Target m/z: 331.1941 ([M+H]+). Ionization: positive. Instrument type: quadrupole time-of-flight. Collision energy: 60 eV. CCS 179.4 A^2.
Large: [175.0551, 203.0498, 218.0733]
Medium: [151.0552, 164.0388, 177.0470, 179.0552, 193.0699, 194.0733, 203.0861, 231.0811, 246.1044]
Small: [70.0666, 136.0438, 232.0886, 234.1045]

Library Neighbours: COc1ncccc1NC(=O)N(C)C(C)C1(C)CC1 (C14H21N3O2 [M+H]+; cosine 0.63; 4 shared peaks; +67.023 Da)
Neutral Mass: 330.1856
Candidate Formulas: C17H30O4S (+1.0 ppm), C18H23FN4O (+3.7 ppm), C19H32Cl2 (-3.9 ppm), C13H29F2N2O3P (-4.7 ppm), C17H27FO5 (+7.8 ppm); 28 CHNOPSFCl formulas within 10 ppm
Formula: C18H23FN4O
Fragments: 246.1044 C13H13FN3O+; 218.0733 C11H9FN3O+; 194.0733 C9H9FN3O+; 177.0470 C9H6FN2O+; 164.0388 C8H5FN2O+
Groups: methoxy, tertiary amine, benzene ring, pyrrolidine, pyrimidine, aryl fluoride
Smiles: COc1ccc2c(NC3CCN(C4CCCC4)C3)ncnc2c1F
Name: N-(1-cyclopentylpyrrolidin-3-yl)-8-fluoro-7-methoxyquinazolin-4-amine
